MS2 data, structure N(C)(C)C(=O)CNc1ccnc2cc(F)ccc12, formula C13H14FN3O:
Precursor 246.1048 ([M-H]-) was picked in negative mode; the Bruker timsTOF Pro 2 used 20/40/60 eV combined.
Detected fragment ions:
146.043 (28); 161.052 (4); 173.052 (28); 201.047 (32); 202.057 (2); 246.105 (100)
